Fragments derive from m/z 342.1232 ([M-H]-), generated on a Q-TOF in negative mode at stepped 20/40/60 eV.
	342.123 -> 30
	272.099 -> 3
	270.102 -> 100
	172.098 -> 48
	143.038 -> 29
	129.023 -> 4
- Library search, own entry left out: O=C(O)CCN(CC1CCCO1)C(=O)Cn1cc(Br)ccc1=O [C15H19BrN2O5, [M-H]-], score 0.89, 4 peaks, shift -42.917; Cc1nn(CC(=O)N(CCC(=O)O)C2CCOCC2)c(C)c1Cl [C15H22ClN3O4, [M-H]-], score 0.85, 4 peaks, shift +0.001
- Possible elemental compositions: C14H14FN9O (-0.2 ppm), C15H22ClN3O4 (+1.7 ppm), C16H23ClFN3S (+5.7 ppm), C12H21F3N3O3P (+9.4 ppm); 58 CHNOPSFCl formulas within 10 ppm
- Chemical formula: C15H22ClN3O4
- RDB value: 6
- Structure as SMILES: Cc1nn(CC(=O)N(CCC(=O)O)CC2CCCO2)c(C)c1Cl
